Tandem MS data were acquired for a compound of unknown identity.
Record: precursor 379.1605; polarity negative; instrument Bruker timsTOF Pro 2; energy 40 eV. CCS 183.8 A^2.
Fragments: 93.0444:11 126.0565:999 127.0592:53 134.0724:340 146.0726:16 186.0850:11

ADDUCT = [M+HCOO]-
NEUTRAL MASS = 334.1617
PRECURSOR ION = C15H22F3N4O4-
FRAGMENTS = 134.0724 C7H8N3-; 126.0565 C6H8NO2-
FORMULA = C14H21F3N4O2
RDBE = 5
GROUPS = alcohol, urea, pyrazole, trifluoromethyl
SMILES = Cc1nn(C)c(C)c1C(NC(=O)NCC1(CO)CC1)C(F)(F)F
NAME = 3-{[1-(hydroxymethyl)cyclopropyl]methyl}-1-[2,2,2-trifluoro-1-(1,3,5-trimethyl-1H-pyrazol-4-yl)ethyl]urea
